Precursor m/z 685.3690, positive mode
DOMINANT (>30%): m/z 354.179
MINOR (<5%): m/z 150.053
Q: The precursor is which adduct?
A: [2M+Na]+
Q: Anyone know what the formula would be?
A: C18H25N3O3
Q: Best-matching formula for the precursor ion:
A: C36H50N6NaO6+
Q: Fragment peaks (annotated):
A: 354.179 C18H25N3NaO3+, 150.053 C6H9NNaO2+
Q: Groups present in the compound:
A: carboxylic acid; amide; tertiary amine; aniline nitrogen; benzene ring; piperazine; pyrrolidine
Q: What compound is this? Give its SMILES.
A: Cc1cccc(N2CCN(C(=O)CN3CCCC3C(=O)O)CC2)c1
Q: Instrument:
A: Bruker timsTOF Pro 2
Q: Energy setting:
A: 40 eV
Q: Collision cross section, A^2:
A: 269.9
